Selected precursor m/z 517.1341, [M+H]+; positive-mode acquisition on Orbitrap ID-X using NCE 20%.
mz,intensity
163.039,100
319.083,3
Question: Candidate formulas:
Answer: C25H24O12 (+0.1 ppm), C13H24F4N6O9S (+1.3 ppm), C13H26F5N8O2PS2 (-1.9 ppm), C22H25FO13 (-2.1 ppm), C23H28F3N2O2PS2 (-2.7 ppm); 290 CHNOPSFCl formulas within 5 ppm
Question: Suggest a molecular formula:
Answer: C25H24O12
Question: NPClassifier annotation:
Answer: Shikimates and Phenylpropanoids > Phenylpropanoids (C6-C3)
Question: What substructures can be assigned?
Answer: carboxylic acid; ester; phenol; alcohol; benzene ring
Question: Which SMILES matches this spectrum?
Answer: O=C(C=Cc1ccc(O)c(O)c1)OC1CC(O)(C(=O)O)CC(O)C1OC(=O)C=Cc1ccc(O)c(O)c1
